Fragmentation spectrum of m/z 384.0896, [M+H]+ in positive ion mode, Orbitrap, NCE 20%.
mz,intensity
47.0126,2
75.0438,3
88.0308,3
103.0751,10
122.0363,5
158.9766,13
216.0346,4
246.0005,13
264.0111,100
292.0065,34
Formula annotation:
C15H24Cl2NO4P
Ion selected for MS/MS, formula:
C15H25Cl2NO4P+
Compound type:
Benzenoids > Benzene and substituted derivatives > Halobenzenes
Assigned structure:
CCOC(OCC)P(=O)(O)CCCNCc1ccc(Cl)c(Cl)c1
